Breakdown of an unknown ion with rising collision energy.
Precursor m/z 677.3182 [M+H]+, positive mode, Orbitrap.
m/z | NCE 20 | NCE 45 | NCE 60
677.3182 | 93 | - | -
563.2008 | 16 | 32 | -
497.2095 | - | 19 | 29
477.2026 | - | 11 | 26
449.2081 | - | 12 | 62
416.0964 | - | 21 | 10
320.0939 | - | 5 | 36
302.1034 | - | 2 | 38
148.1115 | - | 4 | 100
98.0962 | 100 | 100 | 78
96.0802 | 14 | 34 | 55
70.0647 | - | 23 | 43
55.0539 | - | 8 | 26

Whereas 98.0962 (C6H12N+) is the most intense fragment under gentle conditions, 148.1115 (C10H14N+) prevails under harsh ones.
FRAGMENTS	563.2008 C29H26F3N6O3+, 497.2095 C28H26FN6O2+, 449.2081 C27H25N6O+, 416.0964 C19H13F3N5O3+, 148.1115 C10H14N+, 98.0962 C6H12N+, 96.0802 C6H10N+, 70.0647 C4H8N+
FORMULA	C35H39F3N8O3
CLASS	Benzene and substituted derivatives / Anilides
NAME	NMS-P715
SMILES	CCc1cccc(CC)c1NC(=O)c1nn(C)c2c1CCc1cnc(Nc3ccc(C(=O)NC4CCN(C)CC4)cc3OC(F)(F)F)nc1-2
